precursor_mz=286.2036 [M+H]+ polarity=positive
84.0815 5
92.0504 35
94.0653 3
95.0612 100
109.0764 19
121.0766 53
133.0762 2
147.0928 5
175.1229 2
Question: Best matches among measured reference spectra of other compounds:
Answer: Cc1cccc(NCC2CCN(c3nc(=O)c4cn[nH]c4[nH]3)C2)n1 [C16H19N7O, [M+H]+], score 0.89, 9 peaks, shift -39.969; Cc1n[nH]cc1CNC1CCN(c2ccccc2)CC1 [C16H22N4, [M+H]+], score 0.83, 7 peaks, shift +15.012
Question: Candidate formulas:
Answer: C13H24FN5O (-0.6 ppm), C16H23N5 (+3.4 ppm), C10H25F2N5O2 (-4.6 ppm), C15H27NO4 (+8.1 ppm); 6 CHNOPSFCl formulas within 10 ppm
Question: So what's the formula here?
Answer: C16H23N5
Question: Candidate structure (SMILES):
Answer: Cc1ccnc(NCC2CCN(Cc3c[nH]nc3C)C2)c1
Question: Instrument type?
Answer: Bruker timsTOF Pro 2
Question: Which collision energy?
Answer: 60 eV
